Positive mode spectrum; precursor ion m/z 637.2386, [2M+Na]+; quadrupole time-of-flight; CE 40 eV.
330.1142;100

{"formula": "C16H21NO3S"}
